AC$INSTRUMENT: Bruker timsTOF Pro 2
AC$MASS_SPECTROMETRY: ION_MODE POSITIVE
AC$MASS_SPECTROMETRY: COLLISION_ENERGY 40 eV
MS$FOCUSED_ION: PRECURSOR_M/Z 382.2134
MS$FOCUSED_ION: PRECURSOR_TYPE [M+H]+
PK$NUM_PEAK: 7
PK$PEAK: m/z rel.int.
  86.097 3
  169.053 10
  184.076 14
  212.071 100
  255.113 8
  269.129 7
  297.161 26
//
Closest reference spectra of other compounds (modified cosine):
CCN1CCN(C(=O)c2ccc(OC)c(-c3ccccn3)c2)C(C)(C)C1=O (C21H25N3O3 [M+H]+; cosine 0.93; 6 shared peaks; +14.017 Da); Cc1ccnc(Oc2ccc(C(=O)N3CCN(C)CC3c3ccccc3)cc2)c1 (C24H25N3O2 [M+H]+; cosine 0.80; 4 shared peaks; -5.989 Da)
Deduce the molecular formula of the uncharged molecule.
C22H27N3O3
Determine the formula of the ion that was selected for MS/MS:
C22H28N3O3+
Identify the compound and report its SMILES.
CCCN1CCN(C(=O)c2ccc(OC)c(-c3ccccn3)c2)C(C)(C)C1=O
